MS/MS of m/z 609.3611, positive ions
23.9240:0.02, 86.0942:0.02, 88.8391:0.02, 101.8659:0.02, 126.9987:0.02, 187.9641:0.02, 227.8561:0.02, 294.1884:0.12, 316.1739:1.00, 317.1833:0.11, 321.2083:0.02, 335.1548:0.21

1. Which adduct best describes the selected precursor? [2M+Na]+
2. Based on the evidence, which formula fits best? C14H23N5O2
3. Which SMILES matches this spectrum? C1COCCN1C(=O)C1CCCCN1Cc1cn(C)nn1
4. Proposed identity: 4-{1-[(1-methyl-1H-1,2,3-triazol-4-yl)methyl]piperidine-2-carbonyl}morpholine
5. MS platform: Bruker timsTOF Pro 2
6. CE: 40 eV
7. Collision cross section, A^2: 233.2
